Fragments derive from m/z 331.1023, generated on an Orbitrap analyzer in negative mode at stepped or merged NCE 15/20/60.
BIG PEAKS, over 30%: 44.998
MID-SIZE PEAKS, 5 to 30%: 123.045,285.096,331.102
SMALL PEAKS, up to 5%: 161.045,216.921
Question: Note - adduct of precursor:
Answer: [M+HCOO]-
Question: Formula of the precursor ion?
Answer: C14H19O9-
Question: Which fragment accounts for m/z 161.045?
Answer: C6H9O5-
Question: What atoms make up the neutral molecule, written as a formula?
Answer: C13H18O7
Question: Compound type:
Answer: Organooxygen compounds / Carbohydrates and carbohydrate conjugates
Question: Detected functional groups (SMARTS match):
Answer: alcohol; glycoside; benzene ring
Question: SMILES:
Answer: OCc1ccc(OC2OC(CO)C(O)C(O)C2O)cc1
Question: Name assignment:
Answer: Gastrodin
Question: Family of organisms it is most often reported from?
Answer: Orchidaceae
